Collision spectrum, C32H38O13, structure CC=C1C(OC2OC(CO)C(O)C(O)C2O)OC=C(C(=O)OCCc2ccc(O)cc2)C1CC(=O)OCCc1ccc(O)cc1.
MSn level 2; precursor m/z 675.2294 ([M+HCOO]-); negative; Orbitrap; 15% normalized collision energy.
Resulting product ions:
30-100%: 467.1690,629.2222
5-30%: 207.0653,259.0960,397.1275
